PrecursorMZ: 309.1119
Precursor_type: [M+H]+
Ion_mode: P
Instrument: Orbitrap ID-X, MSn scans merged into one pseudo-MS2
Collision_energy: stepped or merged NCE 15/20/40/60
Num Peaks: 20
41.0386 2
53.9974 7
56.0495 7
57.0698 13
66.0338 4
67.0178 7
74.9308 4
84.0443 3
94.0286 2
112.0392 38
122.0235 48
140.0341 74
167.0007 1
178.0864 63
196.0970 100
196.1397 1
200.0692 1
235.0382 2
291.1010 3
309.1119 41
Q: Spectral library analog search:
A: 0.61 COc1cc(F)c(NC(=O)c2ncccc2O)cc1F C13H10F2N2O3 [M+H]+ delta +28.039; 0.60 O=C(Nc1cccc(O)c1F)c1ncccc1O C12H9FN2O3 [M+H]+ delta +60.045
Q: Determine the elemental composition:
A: C14H17ClN4O2
Q: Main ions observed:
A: 178.0864 C10H12NO2+; 122.0235 C6H4NO2+; 66.0338 C4H4N+; 57.0698 C4H9+
Q: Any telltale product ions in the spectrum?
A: 57.0698 = butyl cation
Q: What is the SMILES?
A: Cc1[nH]nc(NC(=O)c2cccn(CC(C)C)c2=O)c1Cl
